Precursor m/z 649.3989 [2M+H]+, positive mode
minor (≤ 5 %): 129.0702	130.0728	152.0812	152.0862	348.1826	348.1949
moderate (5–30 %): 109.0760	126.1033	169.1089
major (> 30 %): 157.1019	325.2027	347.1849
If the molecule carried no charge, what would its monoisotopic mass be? 324.1950. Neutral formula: C19H24N4O. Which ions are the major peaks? 325.2027 C19H25N4O+; 169.1089 C7H13N4O+; 157.1019 C12H13+; 126.1033 C6H12N3+; 109.0760 C6H9N2+. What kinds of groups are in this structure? urea, benzene ring, pyrazole. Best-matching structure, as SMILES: Cn1nccc1CCNC(=O)NC1CC2CCCc3cccc1c32. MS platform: Bruker timsTOF Pro 2. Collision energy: 20/40/60 eV combined. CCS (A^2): 249.0.
